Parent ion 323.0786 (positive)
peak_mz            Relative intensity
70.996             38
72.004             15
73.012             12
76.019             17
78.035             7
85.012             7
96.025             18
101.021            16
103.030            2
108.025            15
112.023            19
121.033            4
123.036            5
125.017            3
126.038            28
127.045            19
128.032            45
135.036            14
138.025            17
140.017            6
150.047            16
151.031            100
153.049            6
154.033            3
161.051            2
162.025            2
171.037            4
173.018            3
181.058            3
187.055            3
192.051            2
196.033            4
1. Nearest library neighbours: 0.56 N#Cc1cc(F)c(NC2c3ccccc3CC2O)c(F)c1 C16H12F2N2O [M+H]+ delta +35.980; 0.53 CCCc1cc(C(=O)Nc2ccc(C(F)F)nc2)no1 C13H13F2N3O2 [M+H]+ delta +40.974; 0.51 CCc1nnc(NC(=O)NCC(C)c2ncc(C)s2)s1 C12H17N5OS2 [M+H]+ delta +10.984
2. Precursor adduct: [M+H]+
3. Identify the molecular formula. C14H12F2N4OS
4. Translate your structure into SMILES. n1oc(-c2sc(CC)nc2C)nc1-c1ccc(C(F)F)nc1
5. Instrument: Bruker timsTOF Pro 2
6. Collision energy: 60 eV
